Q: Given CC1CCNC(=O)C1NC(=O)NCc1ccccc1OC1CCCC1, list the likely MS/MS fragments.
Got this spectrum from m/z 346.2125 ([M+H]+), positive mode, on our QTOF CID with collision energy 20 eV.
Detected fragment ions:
**Abundant, above 30% of base peak** 129.1027 [C6H13N2O+]
**Less abundant, 5-30%** 84.0813 [C5H10N+],107.0497 [C7H7O+],175.1121 [C12H15O+]
Collision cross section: 181.2
